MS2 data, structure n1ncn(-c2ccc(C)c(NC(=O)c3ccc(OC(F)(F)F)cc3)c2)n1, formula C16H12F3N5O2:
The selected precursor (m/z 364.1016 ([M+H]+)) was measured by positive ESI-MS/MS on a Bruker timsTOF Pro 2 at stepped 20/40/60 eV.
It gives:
strong (>30%): 189.0174
medium (5-30%): 95.0302 161.0218 318.0862 336.0969 364.1028
weak (<5%): 75.0243 131.0614 146.0719 147.0560 174.0670
